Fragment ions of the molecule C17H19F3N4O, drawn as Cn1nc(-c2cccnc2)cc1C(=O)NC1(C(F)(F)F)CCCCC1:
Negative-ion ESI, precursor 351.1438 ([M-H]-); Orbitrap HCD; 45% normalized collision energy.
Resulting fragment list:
52.0188 / 3
54.0345 / 100
68.9953 / 47 = CF3-
103.0298 / 28
158.0719 / 43 = C9H8N3-
